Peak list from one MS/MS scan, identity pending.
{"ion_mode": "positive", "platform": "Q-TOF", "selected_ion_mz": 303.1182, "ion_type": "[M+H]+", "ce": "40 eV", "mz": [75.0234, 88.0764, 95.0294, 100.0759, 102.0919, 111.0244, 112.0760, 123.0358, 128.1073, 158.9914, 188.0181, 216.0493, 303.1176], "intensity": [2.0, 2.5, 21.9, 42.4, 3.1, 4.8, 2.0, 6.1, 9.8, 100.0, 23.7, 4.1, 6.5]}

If [M+H]+ is correct, the neutral compound is 303.1182 - 1.0073 = 302.1109 Da.
10 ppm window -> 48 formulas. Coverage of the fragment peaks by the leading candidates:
C11H13F3N6O +2.1 ppm, 54%
C13H19FN2O3S +2.9 ppm, 99%
C8H20ClFN6OS +5.8 ppm, 36%
C7H20FN6O2PS +6.3 ppm, 28%
Anyone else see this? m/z 158.9914 fits C6H4FO2S+ from C13H19FN2O3S but nothing from C11H13F3N6O.
Best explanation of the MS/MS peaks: C13H19FN2O3S (+2.9 ppm, RDBE 5).
Main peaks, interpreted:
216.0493 C9H11FNO2S+, loss of morpholine (C4H9NO)
188.0181 C7H7FNO2S+, loss of C6H13NO
158.9914 C6H4FO2S+, loss of C7H16N2O
128.1073 C7H14NO+, loss of C6H6FNO2S
102.0919 C5H12NO+, loss of C8H8FNO2S
100.0759 C5H10NO+, loss of C8H10FNO2S; methylene-morpholinium
95.0294 C6H4F+, loss of C7H16N2O3S
Best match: 2-fluoro-N-(3-morpholin-4-ylpropyl)benzenesulfonamide (C13H19FN2O3S), SMILES O=S(=O)(NCCCN1CCOCC1)c1ccccc1F
